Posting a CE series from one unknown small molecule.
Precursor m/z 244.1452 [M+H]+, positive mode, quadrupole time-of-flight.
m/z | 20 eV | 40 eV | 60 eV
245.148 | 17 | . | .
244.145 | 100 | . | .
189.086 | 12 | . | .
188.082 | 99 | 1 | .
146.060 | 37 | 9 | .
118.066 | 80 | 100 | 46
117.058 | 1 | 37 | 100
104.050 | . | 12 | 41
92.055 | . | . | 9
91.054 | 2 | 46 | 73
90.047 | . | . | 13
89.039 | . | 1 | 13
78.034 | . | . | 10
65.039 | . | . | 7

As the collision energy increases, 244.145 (C14H18N3O+) gives way to 117.058 (C8H7N+) as the dominant ion.
fragments	188.082 C10H10N3O+, 146.060 C9H8NO+, 118.066 C8H8N+, 117.058 C8H7N+, 104.050 C7H6N+, 90.047 C7H6+, 89.039 C7H5+, 78.034 C5H4N+
formula	C14H17N3O
smiles	CC(C)(C)c1noc(C2(c3cccnc3)CC2)n1
